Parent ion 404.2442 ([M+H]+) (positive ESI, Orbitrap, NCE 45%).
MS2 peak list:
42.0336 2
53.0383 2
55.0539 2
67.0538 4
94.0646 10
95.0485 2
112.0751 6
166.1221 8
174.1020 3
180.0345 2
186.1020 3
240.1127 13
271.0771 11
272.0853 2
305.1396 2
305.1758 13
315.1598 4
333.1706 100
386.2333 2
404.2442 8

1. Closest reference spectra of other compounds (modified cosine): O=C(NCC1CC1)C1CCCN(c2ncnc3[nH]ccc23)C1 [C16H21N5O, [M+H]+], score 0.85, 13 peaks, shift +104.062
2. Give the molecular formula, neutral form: C24H29N5O
3. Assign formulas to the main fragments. 333.1706 C20H21N4O+, 305.1758 C19H21N4+, 94.0646 C6H8N+
4. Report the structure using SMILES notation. Cc1ccc(-c2cc3c(N4CCCC(C(=O)NCC5CC5)C4)nccn3n2)c(C)c1
